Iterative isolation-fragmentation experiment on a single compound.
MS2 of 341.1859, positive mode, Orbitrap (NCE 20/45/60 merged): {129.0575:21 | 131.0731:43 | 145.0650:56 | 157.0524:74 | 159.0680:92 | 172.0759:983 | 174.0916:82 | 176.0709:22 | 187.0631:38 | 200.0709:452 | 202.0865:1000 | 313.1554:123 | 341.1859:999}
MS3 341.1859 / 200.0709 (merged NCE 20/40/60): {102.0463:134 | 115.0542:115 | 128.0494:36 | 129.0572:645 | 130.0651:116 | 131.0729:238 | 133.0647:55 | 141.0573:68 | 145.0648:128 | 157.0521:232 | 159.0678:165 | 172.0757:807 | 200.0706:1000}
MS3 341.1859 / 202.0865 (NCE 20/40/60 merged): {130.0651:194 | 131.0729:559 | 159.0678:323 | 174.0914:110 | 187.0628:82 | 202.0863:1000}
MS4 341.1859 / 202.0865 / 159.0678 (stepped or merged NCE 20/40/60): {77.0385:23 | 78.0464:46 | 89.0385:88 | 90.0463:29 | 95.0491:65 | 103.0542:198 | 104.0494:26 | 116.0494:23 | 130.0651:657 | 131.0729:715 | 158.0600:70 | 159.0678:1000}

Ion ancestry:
C20H25N2O3+, minus C8H15NO gives C12H10NO2+
C20H25N2O3+, minus C8H13NO gives C12H12NO2+, minus C2H3O gives C10H9NO+
Adduct	[M+H]+
Formula	C20H24N2O3
Smiles	c1(C(=O)N2CCOCC3(CCC3)C2)cc2cc(OC)ccc2nc1C
